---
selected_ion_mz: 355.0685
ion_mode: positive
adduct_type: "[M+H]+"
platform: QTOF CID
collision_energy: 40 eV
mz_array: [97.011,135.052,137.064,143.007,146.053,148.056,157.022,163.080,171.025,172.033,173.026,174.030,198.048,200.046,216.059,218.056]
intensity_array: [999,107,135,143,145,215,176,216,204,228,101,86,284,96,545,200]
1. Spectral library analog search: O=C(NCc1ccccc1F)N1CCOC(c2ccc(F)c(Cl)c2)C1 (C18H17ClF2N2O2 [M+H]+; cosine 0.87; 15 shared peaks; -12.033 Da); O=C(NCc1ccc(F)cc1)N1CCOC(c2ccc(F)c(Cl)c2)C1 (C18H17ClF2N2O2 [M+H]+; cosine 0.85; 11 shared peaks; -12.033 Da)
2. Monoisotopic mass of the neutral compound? 354.0605
3. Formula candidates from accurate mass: C16H16ClFN2O2S (+2.0 ppm), C11H12Cl2N10 (-3.2 ppm), C11H16F2N4O3S2 (-5.6 ppm); 142 CHNOPSFCl formulas within 10 ppm
4. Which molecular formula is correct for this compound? C16H16ClFN2O2S
5. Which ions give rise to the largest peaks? 216.059 C10H12ClFNO+, 198.048 C10H10ClFN+, 172.033 C8H8ClFN+, 148.056 C9H7FN+, 146.053 C10H7F+, 143.007 C7H5ClF+
6. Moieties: urea, benzene ring, morpholine, thiophene, aryl fluoride, aryl chloride
7. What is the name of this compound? 2-(3-chloro-4-fluorophenyl)-N-[(thiophen-3-yl)methyl]morpholine-4-carboxamide
8. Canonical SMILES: O=C(NCc1ccsc1)N1CCOC(c2ccc(F)c(Cl)c2)C1
